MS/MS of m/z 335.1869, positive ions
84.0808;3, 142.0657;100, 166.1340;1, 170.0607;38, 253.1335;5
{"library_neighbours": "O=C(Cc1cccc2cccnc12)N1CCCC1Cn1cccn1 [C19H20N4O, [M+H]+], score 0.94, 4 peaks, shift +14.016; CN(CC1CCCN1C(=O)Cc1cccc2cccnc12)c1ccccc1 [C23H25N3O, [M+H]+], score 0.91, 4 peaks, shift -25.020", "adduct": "[M+H]+", "formula": "C20H22N4O", "fragments": "253.1335 C16H17N2O+; 170.0607 C11H8NO+; 142.0657 C10H8N+", "groups": "amide, benzene ring, pyridine, pyrrolidine, pyrazole", "smiles": "Cc1cnn(CC2CCCN2C(=O)Cc2cccc3cccnc23)c1", "instrument": "Bruker timsTOF Pro 2", "collision_energy": "40 eV", "ccs": "174.7"}
